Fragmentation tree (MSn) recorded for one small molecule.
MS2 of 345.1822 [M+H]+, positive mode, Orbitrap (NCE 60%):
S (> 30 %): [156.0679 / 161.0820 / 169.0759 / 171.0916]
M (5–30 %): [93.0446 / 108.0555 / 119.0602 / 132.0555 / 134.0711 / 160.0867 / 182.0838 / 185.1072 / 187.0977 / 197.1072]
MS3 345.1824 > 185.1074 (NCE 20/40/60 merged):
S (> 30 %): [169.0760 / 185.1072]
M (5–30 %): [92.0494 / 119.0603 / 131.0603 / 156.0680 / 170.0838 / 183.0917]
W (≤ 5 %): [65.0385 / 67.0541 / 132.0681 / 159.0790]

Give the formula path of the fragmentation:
C20H21N6+ -(C8H8N4)-> C12H13N2+
Which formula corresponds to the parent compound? C20H20N6
Putative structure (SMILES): Cc1cc(N2CC(n3c(C4CC4)nc4ccccc43)C2)n2nccc2n1
Exam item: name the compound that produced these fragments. 2-cyclopropyl-1-(1-{5-methylpyrazolo[1,5-a]pyrimidin-7-yl}azetidin-3-yl)-1H-1,3-benzodiazole
